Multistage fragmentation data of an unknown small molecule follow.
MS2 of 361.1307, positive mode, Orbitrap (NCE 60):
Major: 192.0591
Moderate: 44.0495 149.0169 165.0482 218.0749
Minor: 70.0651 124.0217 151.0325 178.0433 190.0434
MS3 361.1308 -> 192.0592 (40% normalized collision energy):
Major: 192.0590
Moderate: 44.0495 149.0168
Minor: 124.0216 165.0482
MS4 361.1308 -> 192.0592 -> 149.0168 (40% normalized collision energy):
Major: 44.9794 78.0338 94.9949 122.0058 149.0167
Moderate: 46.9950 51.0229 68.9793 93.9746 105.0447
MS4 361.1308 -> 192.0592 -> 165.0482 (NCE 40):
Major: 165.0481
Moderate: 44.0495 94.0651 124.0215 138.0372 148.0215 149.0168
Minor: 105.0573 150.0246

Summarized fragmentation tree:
C15H20F3N4OS+ -(C6H10F3NO)-> C9H10N3S+ -(C2H5N)-> C7H5N2S+
C15H20F3N4OS+ -(C6H10F3NO)-> C9H10N3S+ -(CHN)-> C8H9N2S+
Adduct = [M+H]+
Formula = C15H19F3N4OS
Smiles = Cc1cc2c(N3CCN(CC(C)(O)C(F)(F)F)CC3)ncnc2s1
